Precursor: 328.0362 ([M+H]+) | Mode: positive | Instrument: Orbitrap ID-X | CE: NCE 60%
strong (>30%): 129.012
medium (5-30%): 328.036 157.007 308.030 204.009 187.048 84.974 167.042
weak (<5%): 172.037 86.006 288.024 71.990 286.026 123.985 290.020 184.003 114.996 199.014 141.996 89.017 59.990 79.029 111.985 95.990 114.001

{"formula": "C13H8F3N3O2S", "smiles": "O=c1cc(O)[nH]c2nc(Nc3cccc(C(F)(F)F)c3)sc12"}
